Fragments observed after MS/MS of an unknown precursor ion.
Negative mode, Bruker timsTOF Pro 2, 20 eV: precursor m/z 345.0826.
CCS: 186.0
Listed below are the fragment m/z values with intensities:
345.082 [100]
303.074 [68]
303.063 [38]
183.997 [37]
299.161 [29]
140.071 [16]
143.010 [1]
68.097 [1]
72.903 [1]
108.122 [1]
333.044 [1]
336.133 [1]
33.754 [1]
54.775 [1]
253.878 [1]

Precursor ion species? [M-H]-
Assigned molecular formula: C15H17ClF2N2O3
Q: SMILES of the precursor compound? C(NC(=O)C1(O)CCCN(C(C)=O)C1)c1cc(F)c(Cl)cc1F
Identity: 1-acetyl-N-[(4-chloro-2,5-difluorophenyl)methyl]-3-hydroxypiperidine-3-carboxamide
